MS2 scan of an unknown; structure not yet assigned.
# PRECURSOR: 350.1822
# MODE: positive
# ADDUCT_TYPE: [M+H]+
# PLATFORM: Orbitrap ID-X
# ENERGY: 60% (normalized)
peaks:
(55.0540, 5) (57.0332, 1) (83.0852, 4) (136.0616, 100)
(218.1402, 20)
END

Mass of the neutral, [M+H]+ basis: 350.1822 - 1.0073 = 349.1749 Da
19 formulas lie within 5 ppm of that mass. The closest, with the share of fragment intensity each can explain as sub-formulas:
C16H23N5O4 -0.2 ppm, 100%
C10H24N9O3P +2.7 ppm, 100%
C17H19N9 -4.1 ppm, 99%
Coverage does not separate C16H23N5O4 from C10H24N9O3P; the formula is C16H23N5O4 (-0.2 ppm, RDBE 8).
Proposed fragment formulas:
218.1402 C11H16N5+, loss of an anhydropentose (C5H8O4)
136.0616 C5H6N5+, loss of C11H18O4; protonated adenine
83.0852 C6H11+, loss of C10H13N5O4
55.0540 C4H7+, loss of C12H17N5O4
Structural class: Nucleosides, nucleotides, and analogues > Purine nucleosides
The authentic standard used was N6-Cyclohexyladenosine, C16H23N5O4, SMILES OCC1OC(n2cnc3c(NC4CCCCC4)ncnc32)C(O)C1O.
